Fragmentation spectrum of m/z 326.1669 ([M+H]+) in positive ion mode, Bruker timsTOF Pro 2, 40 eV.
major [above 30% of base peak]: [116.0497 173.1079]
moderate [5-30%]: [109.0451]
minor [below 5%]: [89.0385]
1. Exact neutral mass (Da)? 325.1590
2. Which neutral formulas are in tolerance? C19H20FN3O (+1.8 ppm), C11H19N9O3 (-4.5 ppm), C14H29ClNO3P (+7.0 ppm); 30 CHNOPSFCl formulas within 10 ppm
3. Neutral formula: C19H20FN3O
4. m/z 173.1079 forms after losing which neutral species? C8H8FNO
5. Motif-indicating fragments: 109.0451 = fluorobenzyl
6. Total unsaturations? 11
7. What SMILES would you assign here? CCN(CC(=O)NCc1ccc(F)cc1)Cc1ccccc1C#N
